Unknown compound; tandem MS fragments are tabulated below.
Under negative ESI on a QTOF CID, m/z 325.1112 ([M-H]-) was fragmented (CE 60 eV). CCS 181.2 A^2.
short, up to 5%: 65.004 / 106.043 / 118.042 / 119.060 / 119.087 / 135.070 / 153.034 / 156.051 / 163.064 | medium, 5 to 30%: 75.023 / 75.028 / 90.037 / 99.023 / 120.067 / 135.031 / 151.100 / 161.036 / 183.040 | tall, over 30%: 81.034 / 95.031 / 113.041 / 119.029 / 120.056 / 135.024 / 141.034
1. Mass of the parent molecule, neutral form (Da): 326.1179
2. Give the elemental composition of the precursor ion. C17H14FN4O2-
3. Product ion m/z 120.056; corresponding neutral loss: C11H8FNO2
4. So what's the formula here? C17H15FN4O2
5. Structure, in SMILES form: O=C(NC1CCc2ncnn2C1)c1ccc(-c2ccccc2F)o1
6. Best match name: 5-(2-fluorophenyl)-N-{5H,6H,7H,8H-[1,2,4]triazolo[1,5-a]pyridin-6-yl}furan-2-carboxamide
